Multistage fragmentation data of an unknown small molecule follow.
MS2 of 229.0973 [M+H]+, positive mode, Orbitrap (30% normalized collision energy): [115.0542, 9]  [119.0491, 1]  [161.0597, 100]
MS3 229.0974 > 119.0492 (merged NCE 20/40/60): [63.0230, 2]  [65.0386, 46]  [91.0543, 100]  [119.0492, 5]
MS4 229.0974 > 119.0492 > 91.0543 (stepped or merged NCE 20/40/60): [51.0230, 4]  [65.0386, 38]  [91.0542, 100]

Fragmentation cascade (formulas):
C13H13N2O2+ -(C5H6N2O)-> C8H7O+ -(CO)-> C7H7+
formula	C13H12N2O2
name	ozagrel
smiles	O=C(O)C=Cc1ccc(Cn2ccnc2)cc1
